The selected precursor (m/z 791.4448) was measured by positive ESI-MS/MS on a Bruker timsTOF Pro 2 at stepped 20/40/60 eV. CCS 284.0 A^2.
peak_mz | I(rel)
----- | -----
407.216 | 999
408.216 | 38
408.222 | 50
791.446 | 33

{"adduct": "[2M+Na]+", "neutral_mass": "384.2274", "formula": "C20H28N6O2"}
